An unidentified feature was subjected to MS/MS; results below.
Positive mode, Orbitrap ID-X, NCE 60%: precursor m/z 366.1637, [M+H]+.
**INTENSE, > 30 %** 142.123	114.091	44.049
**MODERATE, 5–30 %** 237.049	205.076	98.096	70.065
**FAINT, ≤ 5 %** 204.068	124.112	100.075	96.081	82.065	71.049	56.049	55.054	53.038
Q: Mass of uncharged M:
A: 365.1562
Q: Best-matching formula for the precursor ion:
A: C21H24N3OS+
Q: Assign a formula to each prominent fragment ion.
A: 237.049 C14H9N2S+; 205.076 C14H9N2+; 142.123 C8H16NO+; 114.091 C6H12NO+; 98.096 C6H12N+; 96.081 C6H10N+; 70.065 C4H8N+; 44.049 C2H6N+
Q: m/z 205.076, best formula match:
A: C14H9N2+
Q: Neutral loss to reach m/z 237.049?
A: C7H15NO
Q: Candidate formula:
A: C21H23N3OS
Q: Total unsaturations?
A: 12
Q: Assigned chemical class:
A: Phenothiazines
Q: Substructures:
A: alcohol, tertiary amine, aniline nitrogen, nitrile, benzene ring, piperidine
Q: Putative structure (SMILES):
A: C(CCN1CCC(O)CC1)N1c2ccccc2Sc2ccc(C#N)cc21
Q: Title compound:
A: periciazine
